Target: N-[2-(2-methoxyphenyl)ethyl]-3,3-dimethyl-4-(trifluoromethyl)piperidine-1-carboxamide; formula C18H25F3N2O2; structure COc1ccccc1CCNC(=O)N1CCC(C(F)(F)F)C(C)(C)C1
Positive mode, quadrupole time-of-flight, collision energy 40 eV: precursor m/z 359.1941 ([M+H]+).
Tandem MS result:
152.069 999
166.084 307
208.095 101
182.116 85
135.081 73
125.077 43
132.063 40
145.083 38
105.070 33
